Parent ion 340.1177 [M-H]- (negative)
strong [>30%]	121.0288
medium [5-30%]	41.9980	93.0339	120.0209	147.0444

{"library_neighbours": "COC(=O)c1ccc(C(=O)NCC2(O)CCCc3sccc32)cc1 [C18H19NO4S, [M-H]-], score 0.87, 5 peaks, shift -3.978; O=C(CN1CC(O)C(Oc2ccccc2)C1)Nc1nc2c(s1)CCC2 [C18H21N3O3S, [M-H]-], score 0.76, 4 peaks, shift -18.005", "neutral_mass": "341.1263", "formula": "C19H19NO5", "fragments": "147.0444 C9H7O2-; 121.0288 C7H5O2-; 120.0209 C7H4O2-; 93.0339 C6H5O-; 41.9980 CNO-", "smiles": "COC(=O)c1ccc(C(=O)NCC2(O)CCOc3ccccc32)cc1", "instrument": "Orbitrap ID-X", "collision_energy": "60% (normalized)"}
